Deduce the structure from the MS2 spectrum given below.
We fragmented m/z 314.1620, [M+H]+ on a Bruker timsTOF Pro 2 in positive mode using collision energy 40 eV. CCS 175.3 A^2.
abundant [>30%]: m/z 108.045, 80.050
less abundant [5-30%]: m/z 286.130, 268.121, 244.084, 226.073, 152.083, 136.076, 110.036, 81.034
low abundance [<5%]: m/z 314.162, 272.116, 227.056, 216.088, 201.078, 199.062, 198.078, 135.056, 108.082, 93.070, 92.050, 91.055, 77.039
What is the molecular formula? C16H19N5O2
Please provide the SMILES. CCOc1cccc(Cn2cnc3c(cnn3C(C)C)c2=O)n1
